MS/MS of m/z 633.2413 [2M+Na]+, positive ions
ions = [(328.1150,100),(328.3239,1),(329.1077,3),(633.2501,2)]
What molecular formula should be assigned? C16H19NO5
Which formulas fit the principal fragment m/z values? 328.1150 C16H19NNaO5+
Instrument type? Bruker timsTOF Pro 2
Collision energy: 20 eV
CCS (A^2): 252.0
